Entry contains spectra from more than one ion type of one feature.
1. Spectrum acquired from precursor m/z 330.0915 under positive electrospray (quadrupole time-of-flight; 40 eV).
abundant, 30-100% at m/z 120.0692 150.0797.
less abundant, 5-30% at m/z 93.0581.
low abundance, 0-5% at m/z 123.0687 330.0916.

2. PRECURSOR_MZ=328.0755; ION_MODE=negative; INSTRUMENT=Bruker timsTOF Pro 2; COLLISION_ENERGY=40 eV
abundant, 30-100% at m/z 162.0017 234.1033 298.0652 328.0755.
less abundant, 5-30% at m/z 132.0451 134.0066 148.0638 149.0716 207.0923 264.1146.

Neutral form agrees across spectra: 329.0842 from 330.0915 as [M+H]+; 329.0828 from 328.0755 as [M-H]-.
{"formula": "C16H15N3O3S", "fragments": "from the [M+H]+ precursor, 150.0797 C8H10N2O+, 120.0692 C7H8N2+, 93.0581 C6H7N+", "smiles": "Cc1ccc(C#N)cc1S(=O)(=O)Nc1cnc2c(c1)COCC2"}
